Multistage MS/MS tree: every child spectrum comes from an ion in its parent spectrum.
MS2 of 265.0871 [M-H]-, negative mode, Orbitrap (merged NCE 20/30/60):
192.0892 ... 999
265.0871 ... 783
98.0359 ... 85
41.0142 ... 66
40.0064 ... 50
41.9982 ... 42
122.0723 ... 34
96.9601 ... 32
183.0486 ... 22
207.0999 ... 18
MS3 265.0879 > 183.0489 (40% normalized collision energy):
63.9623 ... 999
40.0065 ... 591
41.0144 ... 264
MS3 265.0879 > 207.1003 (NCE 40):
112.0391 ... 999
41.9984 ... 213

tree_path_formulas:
C10H13N6OS- -(C2H2S)-> C8H11N6O-
Formula	C10H14N6OS
Smiles	Cc1nnc(NC(=O)N(C)Cc2cnn(C)c2)s1
